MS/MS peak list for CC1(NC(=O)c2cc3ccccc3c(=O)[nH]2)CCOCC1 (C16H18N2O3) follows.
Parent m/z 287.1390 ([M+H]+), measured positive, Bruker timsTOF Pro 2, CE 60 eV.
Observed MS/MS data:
81.0706 | 25
89.0391 | 999
117.0344 | 130
144.0452 | 772
162.0560 | 23
